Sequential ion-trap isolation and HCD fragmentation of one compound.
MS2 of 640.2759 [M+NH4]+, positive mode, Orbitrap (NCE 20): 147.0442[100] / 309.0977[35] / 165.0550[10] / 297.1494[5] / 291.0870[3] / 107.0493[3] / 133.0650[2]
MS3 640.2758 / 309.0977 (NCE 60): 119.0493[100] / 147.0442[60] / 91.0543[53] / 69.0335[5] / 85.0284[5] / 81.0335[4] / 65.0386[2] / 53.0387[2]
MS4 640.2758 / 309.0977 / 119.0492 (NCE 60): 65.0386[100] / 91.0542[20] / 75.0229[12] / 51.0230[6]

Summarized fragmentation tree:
C34H42NO11+, minus C19H25NO4 gives C15H17O7+, minus C7H10O6 gives C8H7O+
Q: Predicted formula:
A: C34H38O11
Q: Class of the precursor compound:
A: Linear diarylheptanoids
Q: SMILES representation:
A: O=C(CCc1ccc(O)cc1)CC(CCc1ccc(O)cc1)OC1OC(COC(=O)C=Cc2ccc(O)cc2)C(O)C(O)C1O
